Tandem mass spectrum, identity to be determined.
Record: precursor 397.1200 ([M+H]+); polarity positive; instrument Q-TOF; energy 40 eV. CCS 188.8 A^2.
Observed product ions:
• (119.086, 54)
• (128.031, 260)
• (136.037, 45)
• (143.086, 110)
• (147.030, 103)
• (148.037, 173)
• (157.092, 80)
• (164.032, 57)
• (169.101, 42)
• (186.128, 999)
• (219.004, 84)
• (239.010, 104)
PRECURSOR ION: C19H20F3N2O2S+
FORMULA: C19H19F3N2O2S
RDBE: 10
GROUPS: sulfonamide, benzene ring, pyridine, trifluoromethyl
SMILES: CCc1ccc(C2=CCN(S(=O)(=O)c3cccnc3C(F)(F)F)CC2)cc1
